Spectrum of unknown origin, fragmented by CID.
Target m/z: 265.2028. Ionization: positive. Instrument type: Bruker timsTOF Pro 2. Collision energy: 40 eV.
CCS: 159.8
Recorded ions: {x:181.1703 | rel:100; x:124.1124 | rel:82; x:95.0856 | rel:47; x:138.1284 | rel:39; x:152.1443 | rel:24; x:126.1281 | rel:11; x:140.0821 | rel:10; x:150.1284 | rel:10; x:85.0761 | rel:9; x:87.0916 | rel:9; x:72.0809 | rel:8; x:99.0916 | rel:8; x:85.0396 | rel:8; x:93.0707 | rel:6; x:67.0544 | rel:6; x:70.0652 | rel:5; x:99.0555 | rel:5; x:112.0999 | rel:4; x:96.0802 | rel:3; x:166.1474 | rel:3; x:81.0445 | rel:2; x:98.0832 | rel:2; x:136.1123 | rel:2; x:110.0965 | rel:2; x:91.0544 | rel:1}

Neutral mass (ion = [M+H]+): 265.2028 - 1.0073 = 264.1955 Da.
With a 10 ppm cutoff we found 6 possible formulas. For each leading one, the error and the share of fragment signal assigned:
C14H24N4O +1.9 ppm, 98%
C11H25FN4O2 -2.4 ppm, 13%
C12H29N2O2P -4.3 ppm, 15%
C7H21FN10 +7.8 ppm, 27%
Only C14H24N4O explains m/z 181.1703, assigning it to C11H21N2+; C7H21FN10 does not.
Record: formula C14H24N4O; mass accuracy +1.9 ppm; RDBE 5; chosen by fragment support.
Key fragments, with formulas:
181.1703 C11H21N2+, loss of C3H4N2O
152.1443 C10H18N+, loss of C4H7N3O
140.0821 C6H10N3O+, loss of C8H15N
138.1284 C9H16N+, loss of C5H9N3O
126.1281 C8H16N+, loss of C6H9N3O
124.1124 C8H14N+, loss of C6H11N3O
95.0856 C7H11+, loss of C7H14N4O
Interpreted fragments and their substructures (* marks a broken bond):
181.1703 *CN1CCN(C)CC12CCCCC2
152.1443 *CCN(C)CC1(*)CCCCC1
140.0821 *CCN(*)Cc1nnc(C)o1
138.1284 *CN(C)CC1(*)CCCCC1
Result: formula C14H24N4O, SMILES C1CN(Cc2nnc(C)o2)C2(CCCCC2)CN1C
